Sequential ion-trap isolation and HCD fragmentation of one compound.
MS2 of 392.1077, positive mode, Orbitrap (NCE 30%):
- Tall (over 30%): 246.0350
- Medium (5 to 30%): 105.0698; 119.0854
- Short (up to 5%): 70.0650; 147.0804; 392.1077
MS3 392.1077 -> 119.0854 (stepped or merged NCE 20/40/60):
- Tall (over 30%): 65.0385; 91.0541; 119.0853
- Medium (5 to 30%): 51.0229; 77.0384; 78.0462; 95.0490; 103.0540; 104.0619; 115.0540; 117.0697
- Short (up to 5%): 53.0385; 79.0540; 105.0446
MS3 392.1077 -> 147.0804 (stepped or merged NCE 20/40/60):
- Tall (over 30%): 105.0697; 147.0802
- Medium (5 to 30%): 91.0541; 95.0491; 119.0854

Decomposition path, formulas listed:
C20H23ClNO3S+ -(C11H12ClNO3S)-> C9H11+
C20H23ClNO3S+ -(C10H12ClNO2S)-> C10H11O+
Ionized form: [M+H]+. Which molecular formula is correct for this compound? C20H22ClNO3S. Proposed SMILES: c1(S(=O)(=O)C2CCN(C(=O)CCc3ccccc3C)C2)ccc(Cl)cc1.
